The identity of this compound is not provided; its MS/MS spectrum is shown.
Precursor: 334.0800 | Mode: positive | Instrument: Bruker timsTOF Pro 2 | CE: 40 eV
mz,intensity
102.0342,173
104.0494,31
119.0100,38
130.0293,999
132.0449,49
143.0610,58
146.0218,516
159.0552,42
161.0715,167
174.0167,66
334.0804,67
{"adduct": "[M+H]+", "formula": "C16H10F3N3O2", "smiles": "Cn1nc(C(=O)Nc2ccc(F)c(F)c2F)c2ccccc2c1=O"}
